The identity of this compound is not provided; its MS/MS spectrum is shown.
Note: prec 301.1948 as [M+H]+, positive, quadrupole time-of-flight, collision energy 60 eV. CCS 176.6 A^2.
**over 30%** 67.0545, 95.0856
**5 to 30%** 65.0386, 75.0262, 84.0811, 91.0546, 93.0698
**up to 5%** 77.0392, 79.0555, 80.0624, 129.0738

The [M+H]+ assignment implies a neutral mass of 301.1948 - 1.0073 = 300.1875 Da.
Of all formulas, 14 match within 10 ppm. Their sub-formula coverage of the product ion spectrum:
C13H22F2N6 +0.4 ppm, 97%
C23H24 -0.9 ppm, 94%
C15H28N2O2S +1.2 ppm, 100%
C20H25FO -4.7 ppm, 94%
C15H25FN2O3 +8.7 ppm, 97%
Second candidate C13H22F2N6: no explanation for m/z 75.0262. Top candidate C15H28N2O2S: C3H7S+.
Final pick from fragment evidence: C15H28N2O2S, at +1.2 ppm, RDBE 3.
Product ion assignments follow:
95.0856 C7H11+, loss of C8H18N2O2S
93.0698 C7H9+, loss of C8H20N2O2S
91.0546 C7H7+, loss of C8H22N2O2S
84.0811 C5H10N+, loss of C10H19NO2S
75.0262 C3H7S+, loss of C12H22N2O2
67.0545 C5H7+, loss of C10H22N2O2S
65.0386 C5H5+, loss of C10H24N2O2S
Substructures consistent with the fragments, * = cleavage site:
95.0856 *CC1CCCCC1*
93.0698 *CC1CCCCC1*
84.0811 *NC1CCC(*)C1
75.0262 *C(*)SCC
The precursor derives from 3-[3-(ethylsulfanyl)cyclopentyl]-1-[2-(hydroxymethyl)cyclohexyl]urea (C15H28N2O2S), SMILES CCSC1CCC(NC(=O)NC2CCCCC2CO)C1.
